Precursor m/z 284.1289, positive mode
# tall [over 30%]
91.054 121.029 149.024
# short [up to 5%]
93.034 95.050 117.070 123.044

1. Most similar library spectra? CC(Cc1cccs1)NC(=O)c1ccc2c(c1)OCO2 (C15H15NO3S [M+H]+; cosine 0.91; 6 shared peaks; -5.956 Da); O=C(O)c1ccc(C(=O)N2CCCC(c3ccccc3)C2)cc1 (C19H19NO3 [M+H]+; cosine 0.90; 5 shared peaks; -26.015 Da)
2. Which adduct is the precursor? [M+H]+
3. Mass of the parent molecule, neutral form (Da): 283.1208
4. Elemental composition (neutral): C17H17NO3
5. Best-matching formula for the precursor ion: C17H18NO3+
6. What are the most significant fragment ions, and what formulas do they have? 149.024 C8H5O3+, 121.029 C7H5O2+, 91.054 C7H7+
7. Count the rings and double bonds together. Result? 10
8. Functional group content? amide; benzene ring
9. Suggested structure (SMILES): C(CCc1ccccc1)NC(=O)c1ccc2c(c1)OCO2
10. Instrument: Bruker timsTOF Pro 2
11. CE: 40 eV
